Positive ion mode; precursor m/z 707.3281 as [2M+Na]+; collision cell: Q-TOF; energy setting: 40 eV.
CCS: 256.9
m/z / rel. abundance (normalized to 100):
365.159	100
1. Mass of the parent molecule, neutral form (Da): 342.1692
2. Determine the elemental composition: C18H22N4O3
3. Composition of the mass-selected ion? C36H44N8NaO6+
4. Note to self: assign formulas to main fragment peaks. 365.159 C18H22N4NaO3+
5. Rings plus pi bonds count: 10
